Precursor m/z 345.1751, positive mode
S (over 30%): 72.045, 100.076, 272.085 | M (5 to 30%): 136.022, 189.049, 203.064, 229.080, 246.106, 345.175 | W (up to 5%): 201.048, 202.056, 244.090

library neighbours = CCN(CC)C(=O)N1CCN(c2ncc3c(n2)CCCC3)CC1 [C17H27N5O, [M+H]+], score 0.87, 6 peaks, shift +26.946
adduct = [M+H]+
neutral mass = 344.1671
formula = C18H24N4OS
fragments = 272.085 C14H14N3OS+; 100.076 C5H10NO+; 72.045 C3H6NO+
neutral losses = C4H11N (diethylamine) to 272.085
groups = urea, pyridine, piperidine, thiazole
smiles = CCN(CC)C(=O)N1CCC(c2nc(-c3ccncc3)cs2)CC1
instrument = Bruker timsTOF Pro 2
collision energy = 40 eV
ccs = 193.7
